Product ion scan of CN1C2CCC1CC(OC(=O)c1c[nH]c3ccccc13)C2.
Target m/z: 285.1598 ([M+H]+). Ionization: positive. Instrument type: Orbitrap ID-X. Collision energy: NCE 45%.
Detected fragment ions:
30-100%: [93.0695 [C7H9+],124.1116 [C8H14N+]]
5-30%: [67.0539 [C5H7+],91.0538 [C7H7+],144.0440 [C9H6NO+]]
0-5%: [95.0487 [C6H7O+],95.0851 [C7H11+],285.1593 [C17H21N2O2+]]
